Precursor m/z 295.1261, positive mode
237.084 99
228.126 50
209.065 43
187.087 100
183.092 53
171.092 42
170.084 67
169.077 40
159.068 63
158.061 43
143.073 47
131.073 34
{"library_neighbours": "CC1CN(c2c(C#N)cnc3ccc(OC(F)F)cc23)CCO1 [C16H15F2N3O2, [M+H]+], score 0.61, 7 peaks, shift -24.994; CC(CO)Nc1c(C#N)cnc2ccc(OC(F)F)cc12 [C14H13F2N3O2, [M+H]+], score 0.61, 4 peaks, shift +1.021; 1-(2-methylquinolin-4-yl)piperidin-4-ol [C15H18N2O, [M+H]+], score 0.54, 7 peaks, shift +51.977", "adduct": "[M+H]+", "neutral_mass": "294.1180", "candidate_formulas": "C12H17F3N2O3 (-1.0 ppm), C15H16F2N2O2 (+2.9 ppm), C12H20ClF5 (+4.9 ppm), C9H19ClN6O3 (-6.4 ppm), C10H14F4N6 (-9.5 ppm); 31 CHNOPSFCl formulas within 10 ppm", "formula": "C15H16F2N2O2", "precursor_ion": "C15H17F2N2O2+", "fragments": "237.084 C12H11F2N2O+; 170.084 C11H10N2+; 159.068 C10H9NO+", "smiles": "Cc1cc(N2CCC(O)C2)c2cc(OC(F)F)ccc2n1", "instrument": "Bruker timsTOF Pro 2", "collision_energy": "60 eV", "ccs": "164.3"}
